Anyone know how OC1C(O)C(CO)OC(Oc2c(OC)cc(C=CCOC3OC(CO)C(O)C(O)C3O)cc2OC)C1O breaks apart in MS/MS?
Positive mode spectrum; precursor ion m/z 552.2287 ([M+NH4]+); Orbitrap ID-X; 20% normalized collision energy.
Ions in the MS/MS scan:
161.0600	14 C10H9O2+
180.0872	2
193.0863	100 C11H13O3+
